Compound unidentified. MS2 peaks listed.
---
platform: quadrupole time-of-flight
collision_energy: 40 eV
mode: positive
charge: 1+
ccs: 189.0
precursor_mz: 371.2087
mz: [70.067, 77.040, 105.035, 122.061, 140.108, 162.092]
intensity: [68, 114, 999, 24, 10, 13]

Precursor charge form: [M+H]+. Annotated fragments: 105.035 C7H5O+, 77.040 C6H5+, 70.067 C4H8N+. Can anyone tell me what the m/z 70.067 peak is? C4H8N+. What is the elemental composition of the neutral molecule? C20H26N4O3. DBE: 10. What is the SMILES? CC(C)C(=O)N1CCCC1c1nc(C(C)(C)NC(=O)c2ccccc2)no1.
